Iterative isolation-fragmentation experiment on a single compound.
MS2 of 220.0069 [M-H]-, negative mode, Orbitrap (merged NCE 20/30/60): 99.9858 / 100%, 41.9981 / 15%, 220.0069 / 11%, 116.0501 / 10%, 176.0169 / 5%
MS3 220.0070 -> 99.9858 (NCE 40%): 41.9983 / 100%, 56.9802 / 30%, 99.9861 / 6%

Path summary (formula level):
C10H6NO3S- -(C7H4O2)-> C3H2NOS-
{"formula": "C10H7NO3S", "name": "3-(1,3-thiazol-2-yloxy)benzoic acid", "smiles": "c1cc(Oc2nccs2)cc(C(=O)O)c1"}
